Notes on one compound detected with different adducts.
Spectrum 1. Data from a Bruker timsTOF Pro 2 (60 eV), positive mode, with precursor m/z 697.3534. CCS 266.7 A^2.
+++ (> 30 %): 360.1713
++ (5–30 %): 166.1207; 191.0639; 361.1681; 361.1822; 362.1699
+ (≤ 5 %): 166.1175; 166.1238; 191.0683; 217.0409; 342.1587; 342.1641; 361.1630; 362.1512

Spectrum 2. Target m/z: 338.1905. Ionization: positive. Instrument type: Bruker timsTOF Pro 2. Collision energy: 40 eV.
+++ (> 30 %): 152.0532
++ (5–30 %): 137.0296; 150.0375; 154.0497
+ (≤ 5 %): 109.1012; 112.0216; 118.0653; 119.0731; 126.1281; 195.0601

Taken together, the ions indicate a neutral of 337.1821 from 697.3534 as [2M+Na]+; 337.1832 from 338.1905 as [M+H]+.
{"formula": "C17H27N3O2S", "fragments": "from the [2M+Na]+ precursor, 360.1713 C17H27N3NaO2S+; 217.0409 C9H10N2NaOS+; 166.1207 C8H17NNaO+", "smiles": "Cc1cnc(C(NC(=O)NCC2(O)CCCCCC2)C2CC2)s1"}
